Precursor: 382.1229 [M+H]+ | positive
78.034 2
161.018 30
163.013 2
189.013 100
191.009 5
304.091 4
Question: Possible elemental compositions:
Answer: C17H26ClF2NS2 (-1.8 ppm), C20H19N3O3S (+2.4 ppm), C12H23F4N3O2S2 (-3.0 ppm); 128 CHNOPSFCl formulas within 10 ppm
Question: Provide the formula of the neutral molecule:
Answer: C20H19N3O3S
Question: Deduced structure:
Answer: CCC(C(=O)OC)N(C(=O)c1csc(-c2ccccn2)n1)c1ccccc1
Question: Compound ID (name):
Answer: methyl 2-{N-phenyl-1-[2-(pyridin-2-yl)-1,3-thiazol-4-yl]formamido}butanoate
Question: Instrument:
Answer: Bruker timsTOF Pro 2
Question: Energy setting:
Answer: 40 eV
Question: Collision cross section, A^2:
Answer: 191.0
